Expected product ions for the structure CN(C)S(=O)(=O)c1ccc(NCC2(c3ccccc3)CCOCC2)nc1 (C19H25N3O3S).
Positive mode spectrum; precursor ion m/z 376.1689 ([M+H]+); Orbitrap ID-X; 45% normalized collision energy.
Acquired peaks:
91.054=999 "C7H7+",129.070=765 "C10H9+",157.007=309 "C5H5N2O2S+"
131.085=233 "C10H11+",202.064=215 "C7H12N3O2S+",157.101=133 "C12H13+"
145.101=119 "C11H13+",142.078=110 "C11H10+",117.070=96 "C9H9+"
67.054=81 "C5H7+",159.022=80 "C5H7N2O2S+",111.055=64
105.070=59 "C8H9+",115.054=57 "C9H7+",214.065=51 "C8H12N3O2S+"
171.022=34 "C6H7N2O2S+"
